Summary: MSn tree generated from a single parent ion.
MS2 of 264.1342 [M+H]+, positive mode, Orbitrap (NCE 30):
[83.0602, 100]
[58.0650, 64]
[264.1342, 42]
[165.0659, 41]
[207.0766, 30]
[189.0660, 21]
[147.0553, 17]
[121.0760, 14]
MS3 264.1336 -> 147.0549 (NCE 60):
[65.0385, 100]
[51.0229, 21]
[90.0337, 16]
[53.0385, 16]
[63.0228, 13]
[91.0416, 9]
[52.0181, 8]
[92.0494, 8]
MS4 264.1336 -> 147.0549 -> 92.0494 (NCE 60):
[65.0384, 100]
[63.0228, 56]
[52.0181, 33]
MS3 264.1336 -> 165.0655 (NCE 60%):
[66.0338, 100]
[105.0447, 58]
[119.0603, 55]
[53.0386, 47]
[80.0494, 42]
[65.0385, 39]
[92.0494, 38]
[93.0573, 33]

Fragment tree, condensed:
C13H18N3O3+ -(C5H11NO2)-> C8H7N2O+ -(C2HNO)-> C6H6N+
C13H18N3O3+ -(C5H9NO)-> C8H9N2O2+
{"formula": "C13H17N3O3", "smiles": "Cn1nccc1C1C(C(=O)O)CCC(=O)N1C1CC1"}
